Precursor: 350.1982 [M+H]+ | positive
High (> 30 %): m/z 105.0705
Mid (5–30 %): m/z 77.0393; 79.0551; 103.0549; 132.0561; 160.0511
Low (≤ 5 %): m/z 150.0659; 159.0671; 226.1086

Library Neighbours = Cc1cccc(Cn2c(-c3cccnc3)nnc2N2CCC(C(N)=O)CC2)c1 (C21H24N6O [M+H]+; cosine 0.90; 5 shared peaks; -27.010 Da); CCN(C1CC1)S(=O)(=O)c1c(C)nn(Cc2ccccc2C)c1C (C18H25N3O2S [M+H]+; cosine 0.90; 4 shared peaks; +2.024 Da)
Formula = C20H23N5O
Precursor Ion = C20H24N5O+
Smiles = Cc1cccc(CN2CCC(NC(=O)c3ccnc4c3ncn4C)C2)c1
Instrument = Bruker timsTOF Pro 2
Collision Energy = 60 eV
Ccs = 188.2
